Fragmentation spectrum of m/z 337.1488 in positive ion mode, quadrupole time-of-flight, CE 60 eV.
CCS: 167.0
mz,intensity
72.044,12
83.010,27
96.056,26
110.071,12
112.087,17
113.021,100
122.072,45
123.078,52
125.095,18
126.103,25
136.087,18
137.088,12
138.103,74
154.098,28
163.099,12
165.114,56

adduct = [M+H]+
candidate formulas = C13H19F3N4O3 (+1.8 ppm), C8H20ClF3N8O (+4.3 ppm), C8H22F2N6O4S (+7.1 ppm), C15H22F2O6 (+9.2 ppm), C13H24F4O3S (+9.8 ppm); 54 CHNOPSFCl formulas within 10 ppm
formula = C13H19F3N4O3
groups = amide; morpholine; trifluoromethyl
smiles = CC(C)c1n[nH]c(C2CN(C(=O)COCC(F)(F)F)CCO2)n1
